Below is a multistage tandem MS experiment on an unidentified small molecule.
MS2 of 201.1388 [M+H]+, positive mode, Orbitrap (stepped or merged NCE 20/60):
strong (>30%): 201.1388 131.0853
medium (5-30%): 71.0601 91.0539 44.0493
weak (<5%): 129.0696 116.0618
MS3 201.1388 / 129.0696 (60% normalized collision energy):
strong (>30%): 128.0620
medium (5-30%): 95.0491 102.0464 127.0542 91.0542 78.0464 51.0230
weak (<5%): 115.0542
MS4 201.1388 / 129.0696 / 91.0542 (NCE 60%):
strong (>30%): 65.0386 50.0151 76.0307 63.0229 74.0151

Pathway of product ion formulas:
C13H17N2+, minus C3H8N2 gives C10H9+, minus C3H2 gives C7H7+
- Chemical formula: C13H16N2
- SMILES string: c1ccc2c(c1)CCCC2C1=NCCN1
- Name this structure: Lopac-T-4264
